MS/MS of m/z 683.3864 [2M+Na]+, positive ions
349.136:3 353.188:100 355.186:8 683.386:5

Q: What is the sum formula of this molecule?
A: C16H30N2O3S
Q: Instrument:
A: Bruker timsTOF Pro 2
Q: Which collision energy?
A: 20 eV
Q: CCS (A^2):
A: 256.8
